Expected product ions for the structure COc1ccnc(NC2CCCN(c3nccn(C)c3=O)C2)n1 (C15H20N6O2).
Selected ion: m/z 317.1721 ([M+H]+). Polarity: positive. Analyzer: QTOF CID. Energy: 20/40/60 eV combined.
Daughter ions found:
- large (over 30%): 164.0828, 192.1144, 317.1726
- medium (5 to 30%): 109.0404, 138.0671, 150.0669
- small (up to 5%): 95.0614, 108.0451
CCS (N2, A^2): 170.2
